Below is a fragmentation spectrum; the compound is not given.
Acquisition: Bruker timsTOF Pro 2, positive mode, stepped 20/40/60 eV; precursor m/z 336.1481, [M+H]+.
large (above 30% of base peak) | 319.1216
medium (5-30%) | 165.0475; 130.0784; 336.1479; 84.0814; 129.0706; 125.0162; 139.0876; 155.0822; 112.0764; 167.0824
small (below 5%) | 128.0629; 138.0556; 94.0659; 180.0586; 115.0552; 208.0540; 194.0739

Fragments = 319.1216 C17H20ClN2O2+; 165.0475 C10H10Cl+; 130.0784 C10H10+; 129.0706 C10H9+; 84.0814 C5H10N+
Neutral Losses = H3N (ammonia) to 319.1216
Diagnostic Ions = 125.0162 = chlorobenzyl; 84.0814 = tetrahydropyridinium (piperidine type)
Formula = C17H22ClN3O2
Groups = amide; urea; benzene ring; piperidine; pyrrolidine; aryl chloride
Smiles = NC(=O)N1CCCC(C(=O)N2CCCC2c2ccccc2Cl)C1
